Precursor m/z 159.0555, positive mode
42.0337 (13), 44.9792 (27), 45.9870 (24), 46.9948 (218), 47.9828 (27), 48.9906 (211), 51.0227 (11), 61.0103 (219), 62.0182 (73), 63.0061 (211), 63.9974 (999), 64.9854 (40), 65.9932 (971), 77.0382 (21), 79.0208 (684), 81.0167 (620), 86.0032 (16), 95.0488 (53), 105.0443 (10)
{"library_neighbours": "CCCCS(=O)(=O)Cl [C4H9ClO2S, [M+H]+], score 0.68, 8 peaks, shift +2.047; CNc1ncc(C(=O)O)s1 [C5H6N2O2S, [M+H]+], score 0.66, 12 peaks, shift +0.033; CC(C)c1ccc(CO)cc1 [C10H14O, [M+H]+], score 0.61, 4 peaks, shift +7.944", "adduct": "[M+H-H2O]+", "formula": "C9H8N2O2", "smiles": "Cc1ccc2[nH]nc(C(=O)O)c2c1", "instrument": "Orbitrap ID-X", "collision_energy": "NCE 60%"}
